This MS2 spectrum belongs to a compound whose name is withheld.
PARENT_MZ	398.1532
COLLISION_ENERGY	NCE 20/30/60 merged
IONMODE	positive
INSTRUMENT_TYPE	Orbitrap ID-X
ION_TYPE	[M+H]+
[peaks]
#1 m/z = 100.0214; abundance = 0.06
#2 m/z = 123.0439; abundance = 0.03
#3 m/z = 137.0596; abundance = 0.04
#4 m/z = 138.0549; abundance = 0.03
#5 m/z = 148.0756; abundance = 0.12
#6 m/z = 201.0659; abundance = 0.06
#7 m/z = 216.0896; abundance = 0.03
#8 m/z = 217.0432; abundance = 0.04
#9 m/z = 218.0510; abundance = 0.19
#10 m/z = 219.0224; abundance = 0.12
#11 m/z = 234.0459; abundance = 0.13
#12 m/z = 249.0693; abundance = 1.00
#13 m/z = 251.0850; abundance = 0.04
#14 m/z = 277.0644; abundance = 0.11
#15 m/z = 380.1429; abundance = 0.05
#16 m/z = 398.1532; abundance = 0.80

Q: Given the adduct [M+H]+, what is the neutral mass? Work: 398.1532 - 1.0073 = 397.1459 Da.
Elemental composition C21H23N3O3S (-0.2 ppm, RDBE 12), picked from 63 formulas within 5 ppm.
Breaking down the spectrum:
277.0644 C13H13N2O3S+, loss of C8H11N
249.0693 C12H13N2O2S+, loss of C9H11NO
234.0459 C11H10N2O2S+, loss of C10H14NO
219.0224 C10H7N2O2S+, loss of C11H17NO
218.0510 C11H10N2OS+, loss of C10H14NO2
148.0756 C9H10NO+, loss of C12H14N2O2S
100.0214 C4H6NS+, loss of C17H18N2O3
Substructure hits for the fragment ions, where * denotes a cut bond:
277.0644 *C(=O)Cc1csc(Nc2cc(OC)ccc2OC)n1
249.0693 *Cc1csc(Nc2cc(OC)ccc2OC)n1
234.0459 *c1csc(Nc2cc(OC)ccc2OC)n1
148.0756 *C(=O)Nc1cccc(C)c1C
Hence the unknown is Cc1c(C)cccc1NC(=O)Cc1csc(Nc2cc(OC)ccc2OC)n1, corresponding to C21H23N3O3S.
